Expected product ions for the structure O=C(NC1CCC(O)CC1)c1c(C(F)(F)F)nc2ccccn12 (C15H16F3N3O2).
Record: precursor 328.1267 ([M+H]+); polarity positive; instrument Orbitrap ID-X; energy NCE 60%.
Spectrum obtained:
**Strong** 167.0413 [C8H5F2N2+]
**Medium** 187.0477 [C8H6F3N2+], 185.0520, 170.0348 [C9H4N3O+]
**Weak** 81.0696 [C6H9+]
